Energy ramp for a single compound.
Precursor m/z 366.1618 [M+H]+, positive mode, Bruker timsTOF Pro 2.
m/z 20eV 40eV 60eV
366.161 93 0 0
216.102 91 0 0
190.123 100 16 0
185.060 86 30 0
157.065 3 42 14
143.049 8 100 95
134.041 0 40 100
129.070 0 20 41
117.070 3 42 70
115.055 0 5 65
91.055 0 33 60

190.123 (C12H16NO+) is most intense at low collision energy but is overtaken by 134.041 (C8H5FN+) at high collision energy.
FORMULA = C21H20FN3O2
SMILES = c1(CNC(=O)C2CCC(=O)N(C)C2c2ccccc2)cc(C#N)ccc1F
